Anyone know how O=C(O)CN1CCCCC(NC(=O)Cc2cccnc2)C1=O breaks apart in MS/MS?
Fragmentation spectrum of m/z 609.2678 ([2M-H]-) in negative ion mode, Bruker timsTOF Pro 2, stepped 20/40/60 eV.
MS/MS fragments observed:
92.0493	10	C6H6N-
185.0937	5	C8H13N2O3-
260.1395	4	C14H18N3O2-
304.1299	100	C15H18N3O4-
CCS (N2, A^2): 241.2
